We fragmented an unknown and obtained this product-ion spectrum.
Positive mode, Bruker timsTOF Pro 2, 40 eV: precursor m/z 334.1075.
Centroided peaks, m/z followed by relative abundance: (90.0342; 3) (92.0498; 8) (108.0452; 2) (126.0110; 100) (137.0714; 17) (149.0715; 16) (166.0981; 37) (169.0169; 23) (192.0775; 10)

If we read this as [M+H]+, the neutral should be 334.1075 - 1.0073 = 333.1002 Da.
Elemental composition C15H16ClN5O2 (+2.9 ppm, RDBE 10), picked from 74 formulas within 10 ppm.
Breaking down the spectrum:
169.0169 C7H6ClN2O+, loss of C8H11N3O
166.0981 C8H12N3O+, loss of C7H5ClN2O
149.0715 C8H9N2O+, loss of C7H8ClN3O
137.0714 C7H9N2O+, loss of C8H8ClN3O
126.0110 C6H5ClN+, loss of C9H12N4O2
Matched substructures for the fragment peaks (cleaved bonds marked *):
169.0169 *C(=O)NCc1ccc(Cl)cn1
166.0981 *N1CCc2c(ncn(C)c2=O)C1
149.0715 *CCc1c(C*)ncn(C)c1=O
126.0110 *Cc1ccc(Cl)cn1
Spectrum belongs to N-[(5-chloropyridin-2-yl)methyl]-3-methyl-4-oxo-3H,4H,5H,6H,7H,8H-pyrido[3,4-d]pyrimidine-7-carboxamide (C15H16ClN5O2); structure given as Cn1cnc2c(c1=O)CCN(C(=O)NCc1ccc(Cl)cn1)C2.
